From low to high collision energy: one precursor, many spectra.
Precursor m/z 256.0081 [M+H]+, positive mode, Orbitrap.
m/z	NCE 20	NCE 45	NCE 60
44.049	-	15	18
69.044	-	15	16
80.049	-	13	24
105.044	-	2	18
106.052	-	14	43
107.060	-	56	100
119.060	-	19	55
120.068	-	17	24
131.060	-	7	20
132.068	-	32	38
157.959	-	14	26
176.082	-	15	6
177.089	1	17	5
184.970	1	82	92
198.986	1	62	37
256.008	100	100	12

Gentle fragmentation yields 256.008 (C9H11BrN3O+) as the main ion, while stronger fragmentation makes 107.060 (C6H7N2+) the main ion.
1. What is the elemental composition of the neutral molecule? C9H10BrN3O
2. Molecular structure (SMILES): N1CCN(c2cncc(Br)c2)CC1=O
